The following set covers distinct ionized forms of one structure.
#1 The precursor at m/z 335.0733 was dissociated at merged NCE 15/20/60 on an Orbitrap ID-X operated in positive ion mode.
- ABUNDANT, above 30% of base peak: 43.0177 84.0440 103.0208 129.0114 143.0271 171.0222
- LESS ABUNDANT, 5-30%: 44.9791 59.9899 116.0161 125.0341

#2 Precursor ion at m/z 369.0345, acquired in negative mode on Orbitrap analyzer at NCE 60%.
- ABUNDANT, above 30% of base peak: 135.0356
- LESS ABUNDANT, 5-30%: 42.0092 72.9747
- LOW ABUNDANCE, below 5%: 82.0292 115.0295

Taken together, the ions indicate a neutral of 334.0660 from 335.0733 as [M+H]+, 334.0651 from 369.0345 as [M+Cl]-.
{"formula": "C13H11FN6O2S", "fragments": "from the [M+H]+ precursor, 171.0222 C6H7N2O2S+; 143.0271 C5H7N2OS+; 129.0114 C4H5N2OS+; 84.0440 C4H6NO+; 43.0177 C2H3O+", "smiles": "Cc1cc(NC(=O)CSc2nnnn2-c2ccccc2F)no1"}
